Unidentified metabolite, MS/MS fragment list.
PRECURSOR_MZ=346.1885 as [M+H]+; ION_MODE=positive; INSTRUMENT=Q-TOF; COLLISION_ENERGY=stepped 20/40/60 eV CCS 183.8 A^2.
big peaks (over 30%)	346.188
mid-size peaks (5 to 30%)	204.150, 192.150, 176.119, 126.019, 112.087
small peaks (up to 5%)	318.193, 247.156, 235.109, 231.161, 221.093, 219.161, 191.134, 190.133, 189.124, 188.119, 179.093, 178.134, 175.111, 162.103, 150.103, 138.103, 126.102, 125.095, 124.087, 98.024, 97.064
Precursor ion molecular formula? C17H24N5O3+. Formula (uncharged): C17H23N5O3. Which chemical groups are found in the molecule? amide; methoxy; pyrrolidine. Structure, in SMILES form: c1(OC)cc(C(=O)N2CC(c3nc(C(C)C)n[nH]3)C(C3CC3)C2)on1.
